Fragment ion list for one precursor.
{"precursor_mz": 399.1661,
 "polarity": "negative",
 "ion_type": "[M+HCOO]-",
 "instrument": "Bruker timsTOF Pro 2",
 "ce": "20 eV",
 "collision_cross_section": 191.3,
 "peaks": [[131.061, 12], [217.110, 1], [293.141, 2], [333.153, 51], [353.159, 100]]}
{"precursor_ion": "C18H22F3N4O3-", "neutral_losses": "CH2O2 (formic acid from the adduct) to 353.159", "formula": "C17H21F3N4O", "groups": "urea; benzene ring; piperidine; imidazole; trifluoromethyl", "smiles": "Cc1nc2ccccc2n1CCNC(=O)N1CCCC(C(F)(F)F)C1", "name": "N-[2-(2-methyl-1H-1,3-benzodiazol-1-yl)ethyl]-3-(trifluoromethyl)piperidine-1-carboxamide"}
